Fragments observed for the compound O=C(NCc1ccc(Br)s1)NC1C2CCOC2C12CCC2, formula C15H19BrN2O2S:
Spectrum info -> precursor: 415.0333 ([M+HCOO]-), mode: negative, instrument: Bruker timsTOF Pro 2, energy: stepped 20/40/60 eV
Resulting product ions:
over 30% at m/z 78.9184	289.1001	369.0273.
5 to 30% at m/z 110.0066	160.9070	207.1153	415.0316.
